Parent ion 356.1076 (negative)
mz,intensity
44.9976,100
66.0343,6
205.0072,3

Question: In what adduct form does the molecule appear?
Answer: [M+HCOO]-
Question: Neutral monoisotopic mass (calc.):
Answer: 311.1092
Question: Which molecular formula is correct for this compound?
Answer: C17H17N3OS
Question: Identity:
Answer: EiM08-39258
Question: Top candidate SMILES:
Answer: O=C(CC(c1ccsc1)n1cccc1)NCc1ccccn1
Question: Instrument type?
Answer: Orbitrap ID-X
Question: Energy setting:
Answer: NCE 60
